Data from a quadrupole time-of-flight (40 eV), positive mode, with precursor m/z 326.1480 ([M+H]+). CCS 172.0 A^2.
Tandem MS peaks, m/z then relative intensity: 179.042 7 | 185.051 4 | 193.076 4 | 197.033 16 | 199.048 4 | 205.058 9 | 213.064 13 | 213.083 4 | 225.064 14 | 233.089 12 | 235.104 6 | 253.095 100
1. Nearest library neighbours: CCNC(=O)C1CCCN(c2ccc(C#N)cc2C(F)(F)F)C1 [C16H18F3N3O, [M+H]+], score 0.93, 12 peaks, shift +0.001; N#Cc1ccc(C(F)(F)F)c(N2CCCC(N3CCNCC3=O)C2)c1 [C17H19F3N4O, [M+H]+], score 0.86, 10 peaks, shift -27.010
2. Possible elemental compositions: C16H18F3N3O (+1.6 ppm), C12H20N7O2P (-2.7 ppm), C11H19N9OS (-8.0 ppm); 37 CHNOPSFCl formulas within 10 ppm
3. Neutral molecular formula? C16H18F3N3O
4. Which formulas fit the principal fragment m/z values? 253.095 C13H12F3N2+; 233.089 C13H11F2N2+; 225.064 C11H8F3N2+; 213.064 C10H8F3N2+; 197.033 C9H4F3N2+
5. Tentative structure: CCNC(=O)C1CCCN(c2ccc(C(F)(F)F)c(C#N)c2)C1
